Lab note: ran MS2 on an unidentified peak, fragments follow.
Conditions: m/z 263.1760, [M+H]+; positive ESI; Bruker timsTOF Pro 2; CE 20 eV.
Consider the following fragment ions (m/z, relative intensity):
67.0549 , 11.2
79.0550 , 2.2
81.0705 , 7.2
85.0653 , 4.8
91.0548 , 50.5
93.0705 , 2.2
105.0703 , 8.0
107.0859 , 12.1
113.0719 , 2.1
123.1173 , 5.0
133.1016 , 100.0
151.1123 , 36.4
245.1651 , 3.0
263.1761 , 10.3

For [M+H]+ the neutral molecule weighs 263.1760 - 1.0073 = 262.1687.
Of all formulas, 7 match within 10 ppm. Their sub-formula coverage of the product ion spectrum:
C8H22N8S -0.3 ppm, 9%
C15H22N2O2 +2.3 ppm, 94%
C8H19FN8O +8.2 ppm, 67%
In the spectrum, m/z 123.1173 is attributed to C9H15+ from C15H22N2O2, which C8H19FN8O cannot reproduce.
Record: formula C15H22N2O2; mass accuracy +2.3 ppm; RDBE 6; chosen by fragment support.
Annotated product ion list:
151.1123 C10H15O+, loss of C5H8N2O
133.1016 C10H13+, loss of C5H10N2O2
107.0859 C8H11+, loss of C7H12N2O2
105.0703 C8H9+, loss of C7H14N2O2
91.0548 C7H7+, loss of C8H16N2O2
81.0705 C6H9+, loss of C9H14N2O2
67.0549 C5H7+, loss of C10H16N2O2
Parts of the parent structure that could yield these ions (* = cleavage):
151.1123 *C(=O)C1CC1C1CCCCC1
107.0859 *CC(*)C1CCCCC1
81.0705 *C1CCCCC1
Top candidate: 2-cyclohexyl-N-[(4-methyl-1,2-oxazol-3-yl)methyl]cyclopropane-1-carboxamide, C15H22N2O2, SMILES Cc1conc1CNC(=O)C1CC1C1CCCCC1
